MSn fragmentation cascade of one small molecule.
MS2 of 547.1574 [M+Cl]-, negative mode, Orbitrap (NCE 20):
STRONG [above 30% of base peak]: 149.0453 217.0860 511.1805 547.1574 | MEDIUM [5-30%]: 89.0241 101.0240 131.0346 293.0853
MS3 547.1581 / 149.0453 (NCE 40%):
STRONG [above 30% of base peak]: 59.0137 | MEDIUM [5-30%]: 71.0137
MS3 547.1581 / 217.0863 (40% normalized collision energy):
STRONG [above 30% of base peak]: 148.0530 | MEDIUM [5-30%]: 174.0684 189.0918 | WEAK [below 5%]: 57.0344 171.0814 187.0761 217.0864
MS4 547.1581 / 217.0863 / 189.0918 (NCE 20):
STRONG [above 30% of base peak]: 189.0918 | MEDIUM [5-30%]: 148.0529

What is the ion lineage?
C24H32ClO12-, minus C19H23ClO7 gives C5H9O5-
C24H32ClO12-, minus C11H19ClO9 gives C13H13O3-, minus CO gives C12H13O2-
{"formula": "C24H32O12", "class": "Carbohydrates and carbohydrate conjugates", "smiles": "C=C(COC1OC(COC2OCC(O)(CO)C2O)C(O)C(O)C1O)C1Cc2cc(C(C)=O)ccc2O1"}
